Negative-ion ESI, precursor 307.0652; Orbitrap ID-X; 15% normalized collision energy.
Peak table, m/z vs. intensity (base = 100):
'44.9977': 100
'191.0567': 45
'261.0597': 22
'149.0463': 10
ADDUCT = [M+HCOO]-
FORMULA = C9H9F3N4O2
SMILES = FC(F)(F)C(O)Cn1cnc2c(cnn2C)c1=O
